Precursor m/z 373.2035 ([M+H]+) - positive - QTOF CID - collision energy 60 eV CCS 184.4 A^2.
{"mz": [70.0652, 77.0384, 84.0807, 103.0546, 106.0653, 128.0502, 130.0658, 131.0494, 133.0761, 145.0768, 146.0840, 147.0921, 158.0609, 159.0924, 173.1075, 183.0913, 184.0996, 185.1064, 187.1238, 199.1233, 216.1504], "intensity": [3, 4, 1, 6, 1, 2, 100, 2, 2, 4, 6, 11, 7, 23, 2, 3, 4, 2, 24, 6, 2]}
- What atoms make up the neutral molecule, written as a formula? C23H24N4O
- Which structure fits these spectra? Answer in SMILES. Cc1ccc2[nH]c(C3CCCN(C(=O)Cc4c[nH]c5ccccc45)C3)nc2c1
- Proper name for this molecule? 2-(1H-indol-3-yl)-1-[3-(5-methyl-1H-1,3-benzodiazol-2-yl)piperidin-1-yl]ethan-1-one
